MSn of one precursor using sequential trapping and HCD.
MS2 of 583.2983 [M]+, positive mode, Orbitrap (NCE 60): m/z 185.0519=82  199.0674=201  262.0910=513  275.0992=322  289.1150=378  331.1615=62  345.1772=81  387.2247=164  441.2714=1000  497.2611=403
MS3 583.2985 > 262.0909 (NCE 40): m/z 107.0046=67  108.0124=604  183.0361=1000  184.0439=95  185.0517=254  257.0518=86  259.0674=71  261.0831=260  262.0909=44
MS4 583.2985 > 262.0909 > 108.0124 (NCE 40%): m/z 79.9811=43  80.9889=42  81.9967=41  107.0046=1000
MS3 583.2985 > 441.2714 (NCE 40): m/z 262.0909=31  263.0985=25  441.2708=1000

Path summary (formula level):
C37H44O4P+ -(C19H29O4)-> C18H15P+
C37H44O4P+ -(C6H6O4)-> C31H38P+
Elemental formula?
C37H44O4P+
Deduced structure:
COC1=C(OC)C(=O)C(CCCCCCCCCC[P+](c2ccccc2)(c2ccccc2)c2ccccc2)=C(C)C1=O
Known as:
mitoquinone
